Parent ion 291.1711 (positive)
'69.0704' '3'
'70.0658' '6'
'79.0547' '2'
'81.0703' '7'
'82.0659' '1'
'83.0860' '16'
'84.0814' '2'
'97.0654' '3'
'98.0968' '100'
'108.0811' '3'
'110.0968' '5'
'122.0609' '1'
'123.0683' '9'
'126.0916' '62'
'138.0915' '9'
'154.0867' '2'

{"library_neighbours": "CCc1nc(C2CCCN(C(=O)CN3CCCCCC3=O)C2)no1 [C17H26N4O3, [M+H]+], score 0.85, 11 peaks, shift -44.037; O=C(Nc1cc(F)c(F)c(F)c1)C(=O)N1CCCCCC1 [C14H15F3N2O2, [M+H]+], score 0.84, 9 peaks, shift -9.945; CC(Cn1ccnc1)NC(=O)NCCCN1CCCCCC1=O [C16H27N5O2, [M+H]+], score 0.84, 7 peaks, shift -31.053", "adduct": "[M+H]+", "candidate_formulas": "C16H22N2O3 (+2.7 ppm), C14H27O4P (-3.0 ppm), C11H20F2N6O (-9.8 ppm); 15 CHNOPSFCl formulas within 10 ppm", "formula": "C16H22N2O3", "groups": "amide, lactam, methoxy, benzene ring", "smiles": "COc1ccc(C)cc1NC(=O)C1(C)CCCCNC1=O", "instrument": "Bruker timsTOF Pro 2", "collision_energy": "40 eV"}
